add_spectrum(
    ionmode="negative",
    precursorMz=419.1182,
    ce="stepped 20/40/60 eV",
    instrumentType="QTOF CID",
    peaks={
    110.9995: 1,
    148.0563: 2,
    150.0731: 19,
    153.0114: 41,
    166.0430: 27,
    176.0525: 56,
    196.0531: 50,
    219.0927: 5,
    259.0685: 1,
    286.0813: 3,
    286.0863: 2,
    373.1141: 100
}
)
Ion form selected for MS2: [M+HCOO]-
Theoretical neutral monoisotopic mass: 374.1197
Assign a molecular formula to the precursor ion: C21H21ClFN2O4-
What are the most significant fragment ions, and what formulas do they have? 373.1141 C20H19ClFN2O2-; 196.0531 C10H11ClNO-; 176.0525 C10H7FNO-
Identify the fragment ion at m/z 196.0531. C10H11ClNO-
What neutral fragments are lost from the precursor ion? CH2O2 (formic acid from the adduct) to 373.1141
Suggest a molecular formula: C20H20ClFN2O2
double_bond_equivalents: 11
Functional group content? urea, benzene ring, morpholine, aryl fluoride, aryl chloride
Output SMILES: O=C(NC1CC1c1cccc(F)c1)N1CCOC(c2ccc(Cl)cc2)C1
